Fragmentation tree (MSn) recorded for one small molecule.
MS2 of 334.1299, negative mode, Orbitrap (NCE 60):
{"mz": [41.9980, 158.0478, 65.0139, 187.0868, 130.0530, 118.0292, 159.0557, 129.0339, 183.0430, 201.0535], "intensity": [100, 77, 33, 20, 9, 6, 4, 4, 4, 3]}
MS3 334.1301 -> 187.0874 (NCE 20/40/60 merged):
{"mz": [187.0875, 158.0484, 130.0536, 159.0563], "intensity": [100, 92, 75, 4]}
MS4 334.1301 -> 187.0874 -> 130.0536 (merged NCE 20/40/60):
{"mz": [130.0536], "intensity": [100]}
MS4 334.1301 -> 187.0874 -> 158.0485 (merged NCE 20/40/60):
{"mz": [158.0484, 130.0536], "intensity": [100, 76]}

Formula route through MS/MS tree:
C18H16N5O2- -(C7H5N3O)-> C11H11N2O- -(C3H5O)-> C8H6N2-
C18H16N5O2- -(C7H5N3O)-> C11H11N2O- -(C2H5)-> C9H6N2O-
How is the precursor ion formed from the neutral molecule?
[M-H]-
Formula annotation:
C18H17N5O2
What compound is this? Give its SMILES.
CCOc1cccc(-c2cc(C(=O)NN=Cc3cccnc3)[nH]n2)c1
Proper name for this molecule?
3-(3-ethoxyphenyl)-N'-(3-pyridinylmethylene)-1H-pyrazole-5-carbohydrazide
